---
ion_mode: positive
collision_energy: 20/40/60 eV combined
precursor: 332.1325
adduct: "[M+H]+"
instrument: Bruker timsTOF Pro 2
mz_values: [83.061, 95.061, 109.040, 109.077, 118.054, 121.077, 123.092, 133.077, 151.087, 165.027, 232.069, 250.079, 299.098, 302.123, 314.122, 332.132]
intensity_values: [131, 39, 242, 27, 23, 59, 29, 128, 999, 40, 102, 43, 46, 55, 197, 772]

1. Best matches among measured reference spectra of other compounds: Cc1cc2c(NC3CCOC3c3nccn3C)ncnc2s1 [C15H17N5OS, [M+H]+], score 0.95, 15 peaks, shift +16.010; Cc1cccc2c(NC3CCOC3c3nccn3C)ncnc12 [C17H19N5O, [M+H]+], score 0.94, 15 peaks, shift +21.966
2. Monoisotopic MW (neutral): 331.1245
3. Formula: C16H15F2N5O
4. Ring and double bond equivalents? 11
5. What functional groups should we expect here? benzene ring; imidazole; pyrimidine; aryl fluoride
6. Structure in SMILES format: Cn1ccnc1C1OCCC1Nc1ncnc2cc(F)c(F)cc12
